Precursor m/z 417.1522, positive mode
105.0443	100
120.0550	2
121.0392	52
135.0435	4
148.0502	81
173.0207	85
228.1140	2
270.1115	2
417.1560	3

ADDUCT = [M+H]+
FORMULA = C21H19F3N4O2
FRAGMENTS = 173.0207 C8H4F3O+, 148.0502 C7H6N3O+
SMILES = O=C(NC1(c2nc(-c3ccncc3)no2)CCCCC1)c1ccc(C(F)(F)F)cc1
NAME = N-{1-[3-(pyridin-4-yl)-1,2,4-oxadiazol-5-yl]cyclohexyl}-4-(trifluoromethyl)benzamide
INSTRUMENT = Orbitrap ID-X
COLLISION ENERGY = NCE 60
